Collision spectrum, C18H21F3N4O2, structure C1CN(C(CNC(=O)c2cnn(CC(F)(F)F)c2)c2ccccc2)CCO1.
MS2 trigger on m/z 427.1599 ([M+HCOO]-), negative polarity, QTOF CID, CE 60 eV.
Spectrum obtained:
82.009 23
108.022 9
108.033 5 C5H4N2O-
109.020 100 C5H2FN2-
122.035 24 C5H4N3O-
129.027 46 C5H3F2N2-
149.034 45 C5H4F3N2-
CCS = 198.5
